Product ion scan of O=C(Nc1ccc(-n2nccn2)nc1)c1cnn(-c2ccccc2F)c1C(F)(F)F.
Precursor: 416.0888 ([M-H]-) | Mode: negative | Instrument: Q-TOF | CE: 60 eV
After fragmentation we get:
strong (>30%): 189.027 209.033
medium (5-30%): 104.995 110.041 139.030 159.036 169.020
weak (<5%): 133.002 149.014
Collision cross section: 195.4
